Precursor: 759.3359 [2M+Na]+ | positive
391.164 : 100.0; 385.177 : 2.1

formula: C21H24N2O4
instrument: Bruker timsTOF Pro 2
collision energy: 20 eV
ccs: 255.5
